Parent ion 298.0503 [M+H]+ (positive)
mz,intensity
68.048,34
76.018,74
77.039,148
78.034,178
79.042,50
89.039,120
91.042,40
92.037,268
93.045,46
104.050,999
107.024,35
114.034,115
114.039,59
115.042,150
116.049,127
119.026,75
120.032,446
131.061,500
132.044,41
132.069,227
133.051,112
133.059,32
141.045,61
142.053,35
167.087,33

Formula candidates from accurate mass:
C14H10F3NOS (-1.7 ppm), C11H11N3O5S (+3.6 ppm), C8H15N3O5S2 (-7.7 ppm), C12H12FN3OS2 (+8.2 ppm), C7H15Cl2F2N3O3 (-9.5 ppm); 56 CHNOPSFCl formulas within 10 ppm
Which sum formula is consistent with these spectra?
C11H11N3O5S
Top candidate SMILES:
O=C(O)CNS(=O)(=O)c1cnc2onc(C3CC3)c2c1
Instrument:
Bruker timsTOF Pro 2
CE:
60 eV
Collision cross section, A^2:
166.2
